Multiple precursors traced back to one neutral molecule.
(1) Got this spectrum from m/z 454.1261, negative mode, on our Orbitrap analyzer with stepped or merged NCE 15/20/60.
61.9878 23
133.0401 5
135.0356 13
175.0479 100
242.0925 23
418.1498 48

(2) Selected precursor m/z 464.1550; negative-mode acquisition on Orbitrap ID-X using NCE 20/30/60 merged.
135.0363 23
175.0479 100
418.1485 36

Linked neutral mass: 419.1567 from 454.1261 as [M+Cl]-, 419.1568 from 464.1550 as [M+HCOO]-
Question: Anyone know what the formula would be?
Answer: C20H20F3N5O2
Question: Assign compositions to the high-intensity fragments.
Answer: from the [M+Cl]- precursor, 418.1498 C20H19F3N5O2-, 133.0401 C7H5N2O-
Question: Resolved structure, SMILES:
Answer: CN(c1ncccc1C(F)(F)F)C1CCCN(C(=O)c2cc(-c3ccco3)[nH]n2)C1
